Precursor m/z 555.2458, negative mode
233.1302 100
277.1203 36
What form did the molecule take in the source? [2M-H]-
What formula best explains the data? C14H18N2O4
Precursor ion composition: C28H35N4O8-
Peak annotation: 277.1203 C14H17N2O4-, 233.1302 C13H17N2O2-
Which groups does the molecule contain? carboxylic acid; amide; pyridine
Give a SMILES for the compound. c1ccc(C(=O)O)nc1C(=O)NC1CCOC(C)(C)C1
Instrument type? Bruker timsTOF Pro 2
Collision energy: 40 eV
CCS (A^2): 239.4
